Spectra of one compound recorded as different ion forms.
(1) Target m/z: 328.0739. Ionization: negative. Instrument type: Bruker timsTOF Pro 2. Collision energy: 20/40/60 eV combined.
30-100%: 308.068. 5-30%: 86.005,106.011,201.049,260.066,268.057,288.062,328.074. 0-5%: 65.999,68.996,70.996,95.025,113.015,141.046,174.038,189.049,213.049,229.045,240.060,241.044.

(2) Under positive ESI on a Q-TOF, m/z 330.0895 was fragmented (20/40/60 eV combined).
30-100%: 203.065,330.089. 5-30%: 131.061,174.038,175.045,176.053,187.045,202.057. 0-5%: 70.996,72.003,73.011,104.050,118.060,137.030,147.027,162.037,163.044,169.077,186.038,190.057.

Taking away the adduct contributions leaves 329.0812 from 328.0739 as [M-H]-, 329.0822 from 330.0895 as [M+H]+.
- Which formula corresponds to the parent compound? C14H14F3N3OS
- Propose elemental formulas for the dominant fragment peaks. from the [M-H]- precursor, 308.068 C14H12F2N3OS-, 288.062 C14H11FN3OS-, 268.057 C14H10N3OS-, 260.066 C13H11FN3S-, 86.005 C3HFNO-
- Proposed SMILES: Cc1csc(-c2cccc(NCC(=O)NCC(F)(F)F)c2)n1
